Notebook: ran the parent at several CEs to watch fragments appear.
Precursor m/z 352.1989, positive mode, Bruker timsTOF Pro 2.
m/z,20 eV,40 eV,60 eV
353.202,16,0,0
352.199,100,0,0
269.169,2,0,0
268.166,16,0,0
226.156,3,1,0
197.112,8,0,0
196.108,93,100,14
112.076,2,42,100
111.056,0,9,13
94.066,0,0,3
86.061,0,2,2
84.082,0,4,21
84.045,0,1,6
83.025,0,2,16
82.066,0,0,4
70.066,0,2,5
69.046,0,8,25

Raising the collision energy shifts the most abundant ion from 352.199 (C16H26N5O4+) to 112.076 (C6H10NO+).
Adduct: [M+H]+
Fragments: 268.166 C13H22N3O3+; 196.108 C9H14N3O2+; 112.076 C6H10NO+; 111.056 C5H7N2O+; 84.082 C5H10N+; 83.025 C3H3N2O+; 69.046 C3H5N2+
Formula: C16H25N5O4
Smiles: o1nc(C)nc1C1CN(CC(=O)N2CCN(C(C)=O)CC2)CC(C)O1
Name: 1-(4-acetylpiperazin-1-yl)-2-[(2R,6R)-2-methyl-6-(3-methyl-1,2,4-oxadiazol-5-yl)morpholin-4-yl]ethan-1-one
